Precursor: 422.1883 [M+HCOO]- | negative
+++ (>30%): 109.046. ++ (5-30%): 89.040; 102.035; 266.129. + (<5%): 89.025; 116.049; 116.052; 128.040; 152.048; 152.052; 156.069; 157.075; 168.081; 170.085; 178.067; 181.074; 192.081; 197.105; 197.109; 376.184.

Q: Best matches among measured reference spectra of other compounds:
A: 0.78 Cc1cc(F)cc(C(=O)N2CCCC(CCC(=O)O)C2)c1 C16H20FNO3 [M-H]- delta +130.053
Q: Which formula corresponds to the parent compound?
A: C23H24FN3O
Q: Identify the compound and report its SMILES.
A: Cc1cc(F)ccc1C(=O)NC1CC2CCC(C1)N2Cc1ccc(C#N)cc1
Q: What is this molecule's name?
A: N-{8-[(4-cyanophenyl)methyl]-8-azabicyclo[3.2.1]octan-3-yl}-4-fluoro-2-methylbenzamide
Q: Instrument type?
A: Bruker timsTOF Pro 2
Q: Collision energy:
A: 60 eV
Q: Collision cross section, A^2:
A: 207.3
